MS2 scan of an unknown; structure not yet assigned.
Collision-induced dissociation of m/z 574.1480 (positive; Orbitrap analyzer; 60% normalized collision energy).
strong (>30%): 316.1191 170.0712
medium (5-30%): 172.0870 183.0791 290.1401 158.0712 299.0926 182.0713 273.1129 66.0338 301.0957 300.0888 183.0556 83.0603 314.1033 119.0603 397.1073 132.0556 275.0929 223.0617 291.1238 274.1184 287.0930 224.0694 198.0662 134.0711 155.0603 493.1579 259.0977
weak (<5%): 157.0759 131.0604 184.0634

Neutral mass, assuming [M+H]+: 574.1480 - 1.0073 = 573.1407 Da.
There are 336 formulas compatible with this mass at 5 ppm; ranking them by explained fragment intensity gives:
C25H22F3N7O4S +0.2 ppm, 100%
C26H28Cl2F3N3O4 -0.3 ppm, 100%
C21H27F4N3O9S +0.5 ppm, 100%
While C25H22F3N7O4S and C26H28Cl2F3N3O4 explain an equal share of the peaks, the assignment goes to C25H22F3N7O4S (+0.2 ppm, RDBE 17).
Which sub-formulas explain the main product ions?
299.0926 C18H11N4O+, loss of C7H12F3N3O3S
290.1401 C17H16N5+, loss of C8H7F3N2O4S
182.0713 C11H8N3+, loss of C14H15F3N4O4S
172.0870 C10H10N3+, loss of C15H13F3N4O4S
170.0712 C10H8N3+, loss of C15H15F3N4O4S
Fragments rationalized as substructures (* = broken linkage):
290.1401 *Nc1ccc(N(C)c2ccnc(Nc3cccc(*)c3)n2)cc1
182.0713 *c1ccc(N(C)c2ccnc(*)n2)cc1
172.0870 *c1cccc(Nc2nccc(*)n2)c1
170.0712 *c1cccc(Nc2nccc(*)n2)c1
Best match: CN(c1ccc(NC(=O)Nc2ccc(OC(F)(F)F)cc2)cc1)c1ccnc(Nc2cccc(S(N)(=O)=O)c2)n1 [C25H22F3N7O4S]
